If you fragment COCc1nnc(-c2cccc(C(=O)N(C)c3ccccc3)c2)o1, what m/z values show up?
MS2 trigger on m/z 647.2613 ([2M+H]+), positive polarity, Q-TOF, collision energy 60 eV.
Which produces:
ProductMz | 129.035 | 134.060 | 159.045 | 189.066 | 217.062 | 218.061 | 230.093 | 238.087 | 292.109 | 324.135
norm. int. | 2 | 13 | 2 | 3 | 100 | 4 | 3 | 52 | 4 | 72
ann | - | C8H8NO+ | - | C10H9N2O2+ | C11H9N2O3+ | - | C12H12N3O2+ | - | C17H14N3O2+ | C18H18N3O3+
CCS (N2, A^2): 249.4
